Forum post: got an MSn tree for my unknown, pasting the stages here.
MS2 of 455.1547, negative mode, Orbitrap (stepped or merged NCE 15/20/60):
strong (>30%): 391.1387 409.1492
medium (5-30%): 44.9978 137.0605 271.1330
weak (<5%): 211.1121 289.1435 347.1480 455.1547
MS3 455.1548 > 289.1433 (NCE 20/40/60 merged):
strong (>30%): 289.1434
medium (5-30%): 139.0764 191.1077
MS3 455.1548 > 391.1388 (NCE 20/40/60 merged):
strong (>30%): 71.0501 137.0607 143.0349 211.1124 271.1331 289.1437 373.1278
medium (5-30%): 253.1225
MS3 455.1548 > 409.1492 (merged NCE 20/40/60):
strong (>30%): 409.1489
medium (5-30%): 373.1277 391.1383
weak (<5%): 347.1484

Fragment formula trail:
C21H27O11- -(C4H6O7)-> C17H21O4-
C21H27O11- -(CH4O3)-> C20H23O8-
C21H27O11- -(CH2O2)-> C20H25O9-
1. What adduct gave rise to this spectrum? [M+HCOO]-
2. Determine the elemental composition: C20H26O9
3. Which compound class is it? Prenol lipids / Terpene lactones
4. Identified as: Bruceine D
5. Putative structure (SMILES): CC1=CC(=O)C(O)C2(C)C1CC1OC(=O)C(O)C3(O)C4(C)OCC13C2C(O)C4O
6. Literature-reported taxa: Brucea javanica, Samadera indica and 1 more
